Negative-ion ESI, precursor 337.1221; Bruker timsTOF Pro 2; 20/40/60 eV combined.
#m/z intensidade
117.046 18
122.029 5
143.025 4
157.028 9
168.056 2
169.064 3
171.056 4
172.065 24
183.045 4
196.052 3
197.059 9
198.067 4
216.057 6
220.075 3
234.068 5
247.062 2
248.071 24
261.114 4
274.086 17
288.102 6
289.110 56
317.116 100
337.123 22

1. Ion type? [M-H]-
2. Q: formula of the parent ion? C17H14FN6O-
3. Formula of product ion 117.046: C7H5N2-
4. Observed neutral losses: FH (hydrogen fluoride) to 317.116
5. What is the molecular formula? C17H15FN6O
6. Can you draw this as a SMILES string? Cc1ccc(C(=O)Nc2cc(-n3nnnc3C3CC3)ccc2F)cn1
